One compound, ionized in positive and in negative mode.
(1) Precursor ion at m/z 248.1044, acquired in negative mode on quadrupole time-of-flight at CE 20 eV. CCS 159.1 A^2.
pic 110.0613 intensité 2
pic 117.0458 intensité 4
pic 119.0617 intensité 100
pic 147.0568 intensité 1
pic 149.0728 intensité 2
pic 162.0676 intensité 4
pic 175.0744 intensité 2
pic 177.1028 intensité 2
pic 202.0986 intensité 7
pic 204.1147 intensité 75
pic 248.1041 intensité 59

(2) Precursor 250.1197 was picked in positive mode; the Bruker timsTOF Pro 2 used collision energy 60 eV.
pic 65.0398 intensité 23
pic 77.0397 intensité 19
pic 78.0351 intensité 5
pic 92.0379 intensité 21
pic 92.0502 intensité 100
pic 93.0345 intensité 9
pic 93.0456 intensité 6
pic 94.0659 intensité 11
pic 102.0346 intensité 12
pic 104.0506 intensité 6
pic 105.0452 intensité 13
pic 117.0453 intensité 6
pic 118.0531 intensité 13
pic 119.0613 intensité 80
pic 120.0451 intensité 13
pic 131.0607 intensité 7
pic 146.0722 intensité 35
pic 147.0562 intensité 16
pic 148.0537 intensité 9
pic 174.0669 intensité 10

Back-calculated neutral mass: 249.1117 from 248.1044 as [M-H]-, 249.1124 from 250.1197 as [M+H]+.
Which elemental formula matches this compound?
C12H15N3O3
MS2 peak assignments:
from the [M+H]+ precursor, 147.0562 C8H7N2O+, 146.0722 C8H8N3+, 119.0613 C7H7N2+, 118.0531 C7H6N2+, 92.0379 C5H4N2+
Canonical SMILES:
C1CC1c1ncncc1C(=O)NC(CC)C(=O)O
